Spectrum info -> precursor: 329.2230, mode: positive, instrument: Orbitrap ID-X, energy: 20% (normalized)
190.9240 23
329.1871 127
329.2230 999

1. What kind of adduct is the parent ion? [M+H]+
2. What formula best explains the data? C20H28N2O2
